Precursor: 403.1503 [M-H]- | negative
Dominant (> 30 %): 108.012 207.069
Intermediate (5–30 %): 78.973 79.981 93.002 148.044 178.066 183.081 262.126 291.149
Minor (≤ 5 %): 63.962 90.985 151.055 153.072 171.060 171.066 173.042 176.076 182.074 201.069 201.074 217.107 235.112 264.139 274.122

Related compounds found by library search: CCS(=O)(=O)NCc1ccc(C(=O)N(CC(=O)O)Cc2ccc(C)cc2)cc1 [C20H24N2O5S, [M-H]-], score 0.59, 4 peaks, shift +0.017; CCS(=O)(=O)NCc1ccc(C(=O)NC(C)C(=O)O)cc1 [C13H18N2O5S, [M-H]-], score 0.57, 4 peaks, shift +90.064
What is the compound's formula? C21H25FN2O3S
Label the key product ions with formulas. 291.149 C19H19N2O-, 207.069 C14H9NO-, 178.066 C13H8N-, 108.012 C2H6NO2S-, 79.981 H2NO2S-
Enter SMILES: CCS(=O)(=O)N1CCC(C(=O)NCc2ccc(-c3ccccc3)cc2F)CC1
Instrument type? Bruker timsTOF Pro 2
Collision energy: 40 eV
Collision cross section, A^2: 200.5
